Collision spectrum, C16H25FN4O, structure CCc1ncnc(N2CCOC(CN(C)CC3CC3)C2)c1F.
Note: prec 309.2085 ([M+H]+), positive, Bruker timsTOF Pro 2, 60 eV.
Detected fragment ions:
strong (>30%): 125.052 153.071 154.078 168.093
medium (5-30%): 71.030 141.084 165.070 180.093
CCS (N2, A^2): 170.1
